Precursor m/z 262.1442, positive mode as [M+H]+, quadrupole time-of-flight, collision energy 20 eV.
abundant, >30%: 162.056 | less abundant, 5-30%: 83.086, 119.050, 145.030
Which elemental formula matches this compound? C15H19NO3
Inferred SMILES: CCC(C)(CCO)NC(=O)c1coc2ccccc12
